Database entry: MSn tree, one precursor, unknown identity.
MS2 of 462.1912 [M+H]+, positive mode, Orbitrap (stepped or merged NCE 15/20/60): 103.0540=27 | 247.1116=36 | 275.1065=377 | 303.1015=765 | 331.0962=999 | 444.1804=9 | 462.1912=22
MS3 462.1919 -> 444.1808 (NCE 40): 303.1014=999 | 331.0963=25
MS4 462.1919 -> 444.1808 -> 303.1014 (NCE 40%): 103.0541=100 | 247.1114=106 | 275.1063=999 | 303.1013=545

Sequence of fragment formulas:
C27H28NO6+ -(H2O)-> C27H26NO5+ -(C7H11NO2)-> C20H15O3+
Based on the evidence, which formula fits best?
C27H27NO6
What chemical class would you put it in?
Organoheterocyclic compounds > Benzofurans
Exam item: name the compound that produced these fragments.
EiM07-29288
What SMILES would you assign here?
Cc1oc2cc3oc(=O)c(CC(=O)NC(CC(C)C)C(=O)O)c(C)c3cc2c1-c1ccccc1
